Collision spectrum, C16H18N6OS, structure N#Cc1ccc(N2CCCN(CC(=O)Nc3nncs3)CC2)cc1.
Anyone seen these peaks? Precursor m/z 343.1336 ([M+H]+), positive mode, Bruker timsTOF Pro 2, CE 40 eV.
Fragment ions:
(171.0924, 100);
(214.1344, 95);
(84.0811, 39);
(129.0455, 39);
(183.0922, 36);
(199.1108, 29);
(169.0757, 24);
(82.0654, 21);
(145.0766, 21);
(131.0609, 20);
(186.1031, 20);
(157.0763, 20);
(70.0657, 15);
(159.0923, 11);
(96.0811, 11);
(185.1075, 9);
(143.0615, 8);
(102.0127, 7);
(102.0342, 7);
(156.0682, 3)
